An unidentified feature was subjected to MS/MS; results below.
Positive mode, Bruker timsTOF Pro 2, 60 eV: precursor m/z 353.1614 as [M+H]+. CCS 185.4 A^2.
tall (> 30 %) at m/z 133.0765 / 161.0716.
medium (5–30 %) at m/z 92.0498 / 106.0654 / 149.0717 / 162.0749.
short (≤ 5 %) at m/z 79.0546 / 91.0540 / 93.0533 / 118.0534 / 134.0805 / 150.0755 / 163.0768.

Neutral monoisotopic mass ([M+H]+): 353.1614 - 1.0073 = 352.1541 Da
Within 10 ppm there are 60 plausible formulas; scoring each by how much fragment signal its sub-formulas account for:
C16H21FN4O4 -1.6 ppm, 100%
C19H20N4O3 +1.7 ppm, 100%
C17H25N2O4P -3.0 ppm, 100%
C13H21N8O2P +4.6 ppm, 100%
Result: C19H20N4O3 (+1.7 ppm, RDBE 12). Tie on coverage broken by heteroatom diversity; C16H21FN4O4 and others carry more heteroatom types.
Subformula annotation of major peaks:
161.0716 C9H9N2O+, loss of C10H12N2O2
149.0717 C8H9N2O+, loss of C11H12N2O2
133.0765 C8H9N2+, loss of C11H12N2O3
106.0654 C7H8N+, loss of C12H13N3O3
Name: N-[carbamoyl(phenyl)methyl]-3-(3-methyl-2-oxo-2,3-dihydro-1H-1,3-benzodiazol-1-yl)propanamide; Formula: C19H20N4O3; SMILES: c1ccccc1C(NC(=O)CCn1c(=O)n(C)c2ccccc21)C(N)=O
